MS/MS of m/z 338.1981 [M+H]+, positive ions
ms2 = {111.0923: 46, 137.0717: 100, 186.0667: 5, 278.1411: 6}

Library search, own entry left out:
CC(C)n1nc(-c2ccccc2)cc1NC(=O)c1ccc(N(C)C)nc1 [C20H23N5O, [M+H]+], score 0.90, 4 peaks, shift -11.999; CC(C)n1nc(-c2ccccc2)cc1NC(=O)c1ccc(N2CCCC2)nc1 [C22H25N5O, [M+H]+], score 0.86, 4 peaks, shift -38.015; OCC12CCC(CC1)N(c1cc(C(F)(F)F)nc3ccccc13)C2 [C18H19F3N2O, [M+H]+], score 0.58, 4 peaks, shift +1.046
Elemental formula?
C19H23N5O
Label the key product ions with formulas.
278.1411 C16H16N5+; 137.0717 C7H9N2O+; 111.0923 C6H11N2+
Which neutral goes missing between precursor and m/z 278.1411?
C3H8O
Detected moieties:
amide, benzene ring, pyrazole
Enter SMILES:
Cc1nn(C)c(C)c1C(=O)Nc1cc(-c2ccccc2)nn1C(C)C
Instrument:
Bruker timsTOF Pro 2
Which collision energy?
40 eV
Collision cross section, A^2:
190.7
